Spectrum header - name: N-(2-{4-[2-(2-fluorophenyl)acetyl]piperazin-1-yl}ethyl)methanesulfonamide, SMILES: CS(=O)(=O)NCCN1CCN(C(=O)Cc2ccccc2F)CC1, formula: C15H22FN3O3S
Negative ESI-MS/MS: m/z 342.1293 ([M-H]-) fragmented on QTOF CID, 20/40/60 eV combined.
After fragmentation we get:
> 30 %: m/z 206.097 [C7H16N3O2S-]	342.132 [C15H21FN3O3S-]
5–30 %: m/z 91.981 [CH2NO2S-]	109.045 [C7H6F-]
≤ 5 %: m/z 93.997 [CH4NO2S-]	78.974 [HNO2S-]	78.988 [CH3O2S-]
